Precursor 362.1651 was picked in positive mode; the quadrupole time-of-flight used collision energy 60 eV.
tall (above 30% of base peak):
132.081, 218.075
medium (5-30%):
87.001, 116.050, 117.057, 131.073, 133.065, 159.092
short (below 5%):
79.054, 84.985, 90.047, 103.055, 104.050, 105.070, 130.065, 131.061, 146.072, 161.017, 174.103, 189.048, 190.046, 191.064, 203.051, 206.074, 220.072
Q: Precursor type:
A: [M+H]+
Q: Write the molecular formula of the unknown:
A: C17H23N5O2S
Q: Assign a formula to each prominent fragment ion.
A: 218.075 C11H12N3S+, 189.048 C10H9N2S+, 174.103 C10H12N3+, 146.072 C8H8N3+
Q: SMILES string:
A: CCc1ccc(-c2nc(SCC(=O)NCC(=O)NC(C)C)n[nH]2)cc1
